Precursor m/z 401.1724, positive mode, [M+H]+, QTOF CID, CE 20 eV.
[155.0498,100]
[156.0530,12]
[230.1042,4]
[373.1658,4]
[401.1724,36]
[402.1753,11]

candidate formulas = C22H20N6O2 (+0.9 ppm), C10H23F2N10O3P (-2.3 ppm), C17H30ClFO7 (-3.2 ppm); 123 CHNOPSFCl formulas within 10 ppm
formula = C22H20N6O2
name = N-(1-{3H-[1,2,3]triazolo[4,5-b]pyridine-6-carbonyl}piperidin-3-yl)naphthalene-2-carboxamide
smiles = C1(NC(=O)c2ccc3ccccc3c2)CCCN(C(=O)c2cnc3[nH]nnc3c2)C1
